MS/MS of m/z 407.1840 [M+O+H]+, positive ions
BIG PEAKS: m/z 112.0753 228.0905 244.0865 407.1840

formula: C21H22N6O2
precursor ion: C21H23N6O3+
fragments: 112.0753 C6H10NO+
smiles: COC1(c2nc(-c3cnccn3)no2)CCN(Cc2ccc(C#N)cc2C)CC1
instrument: Bruker timsTOF Pro 2
collision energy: 20 eV
ccs: 207.4
